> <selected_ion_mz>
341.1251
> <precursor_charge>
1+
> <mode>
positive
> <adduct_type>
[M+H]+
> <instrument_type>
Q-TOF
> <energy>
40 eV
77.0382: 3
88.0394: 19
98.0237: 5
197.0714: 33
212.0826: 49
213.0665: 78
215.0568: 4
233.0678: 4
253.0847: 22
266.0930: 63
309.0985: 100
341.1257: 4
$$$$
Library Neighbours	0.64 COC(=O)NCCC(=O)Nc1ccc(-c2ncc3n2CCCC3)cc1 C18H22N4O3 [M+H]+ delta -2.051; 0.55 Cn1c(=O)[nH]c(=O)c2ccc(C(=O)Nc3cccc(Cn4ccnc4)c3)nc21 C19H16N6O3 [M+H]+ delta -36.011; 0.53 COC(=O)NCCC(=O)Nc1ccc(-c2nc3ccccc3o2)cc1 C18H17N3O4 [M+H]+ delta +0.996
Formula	C17H16N4O4
Neutral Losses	CH4O (methanol) to 309.0985
Diagnostic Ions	77.0382 = phenyl
Smiles	c1cc(Oc2ccccc2)ncc1-c1noc(CCNC(=O)OC)n1
